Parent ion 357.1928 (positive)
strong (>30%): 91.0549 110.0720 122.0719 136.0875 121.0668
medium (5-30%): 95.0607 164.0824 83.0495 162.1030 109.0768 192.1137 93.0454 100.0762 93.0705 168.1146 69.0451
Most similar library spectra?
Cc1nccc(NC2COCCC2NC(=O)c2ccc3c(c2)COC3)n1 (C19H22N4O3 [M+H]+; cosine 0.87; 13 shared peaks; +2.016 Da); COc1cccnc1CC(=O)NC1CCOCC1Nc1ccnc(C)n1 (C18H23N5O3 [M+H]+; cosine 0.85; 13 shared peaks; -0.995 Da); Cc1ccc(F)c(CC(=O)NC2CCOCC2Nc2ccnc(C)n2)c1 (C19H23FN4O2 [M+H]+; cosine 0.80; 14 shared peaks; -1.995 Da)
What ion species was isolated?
[M+H]+
What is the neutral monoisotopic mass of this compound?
356.1848
Formulas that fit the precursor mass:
C13H30Cl2N6O (-0.8 ppm), C16H25FN4O4 (-1.3 ppm), C19H24N4O3 (+1.9 ppm), C15H29FO8 (+2.5 ppm), C19H24F4N2 (-5.7 ppm); 50 CHNOPSFCl formulas within 10 ppm
Suggest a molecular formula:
C19H24N4O3
Report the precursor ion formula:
C19H25N4O3+
Characteristic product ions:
91.0549 = benzyl/tropylium
Identify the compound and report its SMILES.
Cc1nccc(NC2COCCC2NC(=O)Cc2ccccc2OC)n1
MS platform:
Bruker timsTOF Pro 2
Which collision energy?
60 eV
Collision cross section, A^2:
187.9
